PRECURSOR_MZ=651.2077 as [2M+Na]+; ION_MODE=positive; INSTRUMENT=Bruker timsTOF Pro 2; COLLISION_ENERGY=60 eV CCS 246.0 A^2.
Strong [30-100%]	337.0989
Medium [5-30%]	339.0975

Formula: C17H18N2O2S.
